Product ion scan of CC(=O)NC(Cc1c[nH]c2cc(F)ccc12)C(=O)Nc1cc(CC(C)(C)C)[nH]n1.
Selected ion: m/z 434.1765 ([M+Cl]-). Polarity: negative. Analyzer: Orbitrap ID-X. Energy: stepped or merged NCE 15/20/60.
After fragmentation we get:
98.0242   23 "C4H4NO2-", 137.0827   4 "C6H9N4-", 152.1187   46 "C8H14N3-", 178.0979   2 "C9H12N3O-", 209.1400   100 "C10H17N4O-", 251.1506   7 "C12H19N4O2-", 304.1773   3, 398.1995   89 "C21H25FN5O2-"
